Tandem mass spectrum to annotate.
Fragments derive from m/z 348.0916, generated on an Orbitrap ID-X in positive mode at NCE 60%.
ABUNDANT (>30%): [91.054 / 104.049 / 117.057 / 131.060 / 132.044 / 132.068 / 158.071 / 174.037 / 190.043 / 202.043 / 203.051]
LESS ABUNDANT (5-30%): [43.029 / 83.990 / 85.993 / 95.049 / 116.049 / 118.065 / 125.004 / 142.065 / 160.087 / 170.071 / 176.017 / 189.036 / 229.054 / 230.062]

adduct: [M+H]+
formula: C18H13N5OS
smiles: c1ccc(Cc2nnc3sc(Cc4noc5ccccc45)nn23)cc1
